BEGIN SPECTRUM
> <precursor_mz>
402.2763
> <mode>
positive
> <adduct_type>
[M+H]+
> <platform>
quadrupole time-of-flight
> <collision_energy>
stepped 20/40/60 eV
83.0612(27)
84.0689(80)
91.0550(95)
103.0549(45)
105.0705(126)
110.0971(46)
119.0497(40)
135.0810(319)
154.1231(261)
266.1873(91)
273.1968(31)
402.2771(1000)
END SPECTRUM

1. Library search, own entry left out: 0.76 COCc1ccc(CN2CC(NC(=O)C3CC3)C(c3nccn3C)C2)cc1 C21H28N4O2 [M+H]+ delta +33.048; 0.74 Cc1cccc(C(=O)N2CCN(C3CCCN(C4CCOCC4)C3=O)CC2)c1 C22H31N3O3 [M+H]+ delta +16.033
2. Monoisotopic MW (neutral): 401.2678
3. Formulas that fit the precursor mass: C17H37F2N3O5 (-2.8 ppm), C23H35N3O3 (+2.9 ppm), C23H35F4N (-3.8 ppm), C18H35F4N3O2 (+6.2 ppm), C20H37ClFN5 (-7.8 ppm); 31 CHNOPSFCl formulas within 10 ppm
4. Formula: C23H35N3O3
5. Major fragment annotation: 266.1873 C14H24N3O2+, 154.1231 C9H16NO+, 135.0810 C9H11O+, 110.0971 C7H12N+, 105.0705 C8H9+, 103.0549 C8H7+, 91.0550 C7H7+, 84.0689 C4H8N2+
6. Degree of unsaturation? 8
7. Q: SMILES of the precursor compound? COCc1ccc(CN2CCN(C3CCCN(C4CCOCC4)C3=O)CC2)cc1
